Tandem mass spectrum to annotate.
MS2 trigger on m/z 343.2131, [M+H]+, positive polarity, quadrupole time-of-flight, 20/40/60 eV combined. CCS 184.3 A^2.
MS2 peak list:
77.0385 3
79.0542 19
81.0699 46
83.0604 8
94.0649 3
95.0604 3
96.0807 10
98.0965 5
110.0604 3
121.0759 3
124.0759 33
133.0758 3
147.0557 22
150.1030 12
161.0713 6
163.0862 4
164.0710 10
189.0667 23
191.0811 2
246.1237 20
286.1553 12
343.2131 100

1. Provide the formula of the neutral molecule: C19H26N4O2
2. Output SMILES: CC1=CCCN(C(=O)C2CCC(=O)N(C3CC3)C2c2ccnn2C)C1
